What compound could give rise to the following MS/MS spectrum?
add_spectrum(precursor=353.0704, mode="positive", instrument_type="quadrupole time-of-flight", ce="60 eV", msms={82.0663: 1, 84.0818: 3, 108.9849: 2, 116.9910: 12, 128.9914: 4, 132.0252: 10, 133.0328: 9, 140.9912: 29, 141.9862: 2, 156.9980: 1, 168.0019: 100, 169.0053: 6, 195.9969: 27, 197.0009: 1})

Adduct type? [M+H]+
Formula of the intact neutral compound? C16H14ClFN2O4
Top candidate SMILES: CC1(C(=O)O)CCN(C(=O)c2cc(-c3cccc(Cl)c3F)no2)C1
